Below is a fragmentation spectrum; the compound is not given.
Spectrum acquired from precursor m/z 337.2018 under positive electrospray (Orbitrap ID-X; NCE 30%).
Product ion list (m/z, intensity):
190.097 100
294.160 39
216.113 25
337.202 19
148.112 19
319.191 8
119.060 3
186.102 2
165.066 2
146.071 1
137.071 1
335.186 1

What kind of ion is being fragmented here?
[M+H]+
Monoisotopic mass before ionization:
336.1950
What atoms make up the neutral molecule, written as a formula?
C20H24N4O
Report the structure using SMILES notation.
Cc1ccc(C)c(N2CCN(C(=O)c3cc(C4CC4)ncn3)CC2)c1
